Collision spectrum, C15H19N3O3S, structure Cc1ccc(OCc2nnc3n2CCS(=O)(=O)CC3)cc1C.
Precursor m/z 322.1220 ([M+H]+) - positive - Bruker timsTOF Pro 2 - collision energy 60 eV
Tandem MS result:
> 78.0346  4
> 95.0611  7
> 96.0579  5
> 97.0640  5
> 108.0562  2 [C5H6N3+]
> 110.0721  5 [C5H8N3+]
> 122.0723  11 [C6H8N3+]
> 134.0721  4 [C7H8N3+]
> 136.0877  100 [C7H10N3+]
